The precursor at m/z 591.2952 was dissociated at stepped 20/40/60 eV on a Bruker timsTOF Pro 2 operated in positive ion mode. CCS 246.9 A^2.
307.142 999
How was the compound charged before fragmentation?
[2M+Na]+
Empirical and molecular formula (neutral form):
C17H20N2O2
Precursor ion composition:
C34H40N4NaO4+
What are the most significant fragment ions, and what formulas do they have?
307.142 C17H20N2NaO2+
